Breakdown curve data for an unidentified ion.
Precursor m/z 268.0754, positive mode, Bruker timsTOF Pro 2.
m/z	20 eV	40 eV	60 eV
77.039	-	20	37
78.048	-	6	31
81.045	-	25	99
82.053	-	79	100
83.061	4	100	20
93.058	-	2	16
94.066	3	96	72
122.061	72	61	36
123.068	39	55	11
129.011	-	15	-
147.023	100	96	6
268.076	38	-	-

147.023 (C4H7N2O2S+) is most intense at low collision energy but is overtaken by 82.053 (C4H6N2+) at high collision energy.
Adduct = [M+H]+
Fragments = 147.023 C4H7N2O2S+; 129.011 C4H5N2OS+; 123.068 C7H9NO+; 122.061 C7H8NO+; 94.066 C6H8N+; 93.058 C6H7N+; 83.061 C4H7N2+; 82.053 C4H6N2+
Formula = C11H13N3O3S
Smiles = Cc1cccc(NS(=O)(=O)c2cnn(C)c2)c1O
